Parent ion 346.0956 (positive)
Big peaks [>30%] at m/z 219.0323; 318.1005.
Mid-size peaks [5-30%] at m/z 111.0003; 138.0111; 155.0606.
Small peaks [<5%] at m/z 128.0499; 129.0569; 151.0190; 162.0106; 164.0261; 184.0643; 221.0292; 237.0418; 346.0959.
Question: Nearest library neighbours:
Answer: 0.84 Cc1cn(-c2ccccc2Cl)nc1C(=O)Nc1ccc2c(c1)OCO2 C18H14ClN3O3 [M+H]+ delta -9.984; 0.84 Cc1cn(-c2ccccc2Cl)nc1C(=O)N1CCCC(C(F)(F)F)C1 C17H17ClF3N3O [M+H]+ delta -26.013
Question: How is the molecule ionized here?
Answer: [M+H-NH3]+
Question: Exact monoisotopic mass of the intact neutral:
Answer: 362.1146
Question: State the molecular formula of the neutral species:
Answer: C17H19ClN4O3
Question: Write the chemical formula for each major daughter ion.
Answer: 318.1005 C16H17ClN3O2+, 219.0323 C11H8ClN2O+, 155.0606 C10H7N2+, 111.0003 C6H4Cl+
Question: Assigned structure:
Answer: O=C(N)C1C(C)OCCN1C(=O)c1nn(-c2ccccc2Cl)cc1C
Question: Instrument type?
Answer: Bruker timsTOF Pro 2
Question: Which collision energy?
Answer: stepped 20/40/60 eV
Question: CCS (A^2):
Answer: 179.2
